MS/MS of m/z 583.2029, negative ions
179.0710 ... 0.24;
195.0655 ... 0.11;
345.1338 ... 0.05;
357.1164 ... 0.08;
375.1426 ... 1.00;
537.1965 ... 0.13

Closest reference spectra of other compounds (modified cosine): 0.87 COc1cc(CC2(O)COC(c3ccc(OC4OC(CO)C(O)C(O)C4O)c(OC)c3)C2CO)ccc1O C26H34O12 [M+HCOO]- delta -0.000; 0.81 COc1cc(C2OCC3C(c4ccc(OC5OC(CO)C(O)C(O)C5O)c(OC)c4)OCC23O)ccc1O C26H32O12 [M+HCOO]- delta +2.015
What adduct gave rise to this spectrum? [M+HCOO]-
What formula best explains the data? C26H34O12
Interpreted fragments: 537.1965 C26H33O12-; 375.1426 C20H23O7-; 345.1338 C19H21O6-; 195.0655 C10H11O4-; 179.0710 C10H11O3-
Index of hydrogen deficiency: 10
MS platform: Orbitrap ID-X
Collision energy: NCE 15%
